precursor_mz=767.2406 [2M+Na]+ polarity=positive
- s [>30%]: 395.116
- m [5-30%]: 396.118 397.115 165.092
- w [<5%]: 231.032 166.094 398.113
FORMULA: C18H20N4O3S
RDBE: 11
INSTRUMENT: Bruker timsTOF Pro 2
COLLISION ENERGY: stepped 20/40/60 eV
CCS: 269.1
